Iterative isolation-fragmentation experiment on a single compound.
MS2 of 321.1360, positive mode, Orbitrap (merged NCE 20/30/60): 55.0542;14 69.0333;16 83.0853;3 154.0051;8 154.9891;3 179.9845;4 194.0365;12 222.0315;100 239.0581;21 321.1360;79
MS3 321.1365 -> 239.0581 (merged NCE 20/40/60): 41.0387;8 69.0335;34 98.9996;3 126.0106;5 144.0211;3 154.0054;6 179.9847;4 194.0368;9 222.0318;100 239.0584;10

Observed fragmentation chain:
C17H22ClN2O2+ -(C6H10)-> C11H12ClN2O2+
ADDUCT: [M+H]+
FORMULA: C17H21ClN2O2
SMILES: O=C(NC1CCCCC1)c1cc(NC(=O)C2CC2)ccc1Cl
